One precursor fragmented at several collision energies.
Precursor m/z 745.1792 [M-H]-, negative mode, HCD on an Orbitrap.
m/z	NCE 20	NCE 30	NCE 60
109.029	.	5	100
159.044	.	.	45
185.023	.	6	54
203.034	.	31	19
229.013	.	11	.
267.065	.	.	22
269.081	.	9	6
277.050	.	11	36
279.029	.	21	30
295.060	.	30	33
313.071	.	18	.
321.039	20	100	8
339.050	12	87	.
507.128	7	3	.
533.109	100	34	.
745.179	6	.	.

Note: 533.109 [C28H21O11-] is the top peak at low CE, replaced by 109.029 [C6H5O2-] once the energy is high.
Fragments	533.109 C28H21O11-, 339.050 C18H11O7-, 321.039 C18H9O6-, 313.071 C17H13O6-, 295.060 C17H11O5-, 279.029 C16H7O5-, 277.050 C17H9O4-, 267.065 C16H11O4-
Formula	C38H34O16
Class	Phenylpropanoids and polyketides > 2-arylbenzofuran flavonoids
Smiles	COC(=O)C(Cc1ccc(O)c(O)c1)OC(=O)C=Cc1ccc(O)c2c1C(C(=O)OC(Cc1ccc(O)c(O)c1)C(=O)OC)C(c1ccc(O)c(O)c1)O2
Name	Dimethyl lithospermate B
Reported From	Salvia przewalskii, Cynoglossum stylosum
